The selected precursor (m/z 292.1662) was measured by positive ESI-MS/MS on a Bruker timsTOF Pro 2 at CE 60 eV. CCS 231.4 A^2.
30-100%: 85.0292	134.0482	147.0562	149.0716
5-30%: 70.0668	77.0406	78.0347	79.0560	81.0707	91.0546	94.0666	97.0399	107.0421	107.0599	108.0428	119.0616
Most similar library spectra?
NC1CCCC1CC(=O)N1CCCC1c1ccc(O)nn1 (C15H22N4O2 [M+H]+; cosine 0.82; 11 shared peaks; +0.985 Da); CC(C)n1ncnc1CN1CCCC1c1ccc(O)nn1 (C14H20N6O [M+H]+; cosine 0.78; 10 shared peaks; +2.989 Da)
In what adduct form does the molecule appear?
[M+H]+
neutral_monoisotopic_mass:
291.1583
Which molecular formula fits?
C15H21N3O3
Assign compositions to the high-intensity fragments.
149.0716 C8H9N2O+; 147.0562 C8H7N2O+; 134.0482 C7H6N2O+
Annotated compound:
1-[2-(6-hydroxypyridazin-3-yl)pyrrolidin-1-yl]-3-(oxolan-2-yl)propan-1-one
2D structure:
C(=O)(CCC1CCCO1)N1CCCC1c1ccc(O)nn1
